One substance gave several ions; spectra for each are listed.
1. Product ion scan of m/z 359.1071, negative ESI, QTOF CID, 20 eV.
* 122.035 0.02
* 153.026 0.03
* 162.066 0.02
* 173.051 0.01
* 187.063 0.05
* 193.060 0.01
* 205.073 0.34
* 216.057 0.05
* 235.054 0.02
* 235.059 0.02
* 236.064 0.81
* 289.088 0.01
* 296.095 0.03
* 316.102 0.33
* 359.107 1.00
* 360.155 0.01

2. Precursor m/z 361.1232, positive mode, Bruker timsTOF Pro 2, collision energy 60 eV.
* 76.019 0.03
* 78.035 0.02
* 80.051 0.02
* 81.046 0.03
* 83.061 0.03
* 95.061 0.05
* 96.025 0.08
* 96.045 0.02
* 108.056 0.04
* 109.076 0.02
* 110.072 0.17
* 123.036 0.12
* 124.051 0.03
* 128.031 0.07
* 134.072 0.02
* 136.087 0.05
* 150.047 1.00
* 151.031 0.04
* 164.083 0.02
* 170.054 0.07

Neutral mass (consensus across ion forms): 360.1144 from 359.1071 as [M-H]-; 360.1159 from 361.1232 as [M+H]+
- Molecular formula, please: C16H14F2N6O2
- Annotate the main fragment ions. from the [M+H]+ precursor, 170.054 C7H6F2N3+; 136.087 C7H10N3+; 128.031 C6H4F2N+; 95.061 C5H7N2+; 83.061 C4H7N2+
- Structural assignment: Cn1cc(N2CC(c3nc(-c4ccc(C(F)F)nc4)no3)CC2=O)cn1
